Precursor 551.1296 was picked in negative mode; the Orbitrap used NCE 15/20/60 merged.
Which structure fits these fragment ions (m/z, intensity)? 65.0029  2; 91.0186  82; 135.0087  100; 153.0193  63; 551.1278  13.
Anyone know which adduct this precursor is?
[M-H]-
Deduce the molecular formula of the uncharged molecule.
C28H23ClF2N4O4
Structure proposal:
Cc1cnc(Cl)nc1-c1ccc(N(Cc2ccc(CNC(=O)C(F)F)cc2)C(=O)c2ccc(O)cc2O)cc1
